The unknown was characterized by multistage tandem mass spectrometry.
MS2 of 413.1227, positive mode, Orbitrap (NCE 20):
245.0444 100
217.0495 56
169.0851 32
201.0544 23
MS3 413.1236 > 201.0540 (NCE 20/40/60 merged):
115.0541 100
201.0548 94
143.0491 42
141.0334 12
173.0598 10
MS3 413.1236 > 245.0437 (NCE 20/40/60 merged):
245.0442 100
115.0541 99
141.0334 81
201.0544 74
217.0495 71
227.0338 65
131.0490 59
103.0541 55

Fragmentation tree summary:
C22H21O8+ -(C10H12O5)-> C12H9O3+
C22H21O8+ -(C9H12O3)-> C13H9O5+
Q: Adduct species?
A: [M+H]+
Q: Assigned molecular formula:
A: C22H20O8
Q: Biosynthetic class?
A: Shikimates and Phenylpropanoids; Lignans; Arylnaphthalene and aryltetralin lignans
Q: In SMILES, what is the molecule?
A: COc1cc(C2c3cc4c(cc3C(=O)C3COC(=O)C32)OCO4)cc(OC)c1OC
Q: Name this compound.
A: Podophyllotoxone
Q: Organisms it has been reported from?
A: Sinopodophyllum hexandrum, Podophyllum peltatum, among others
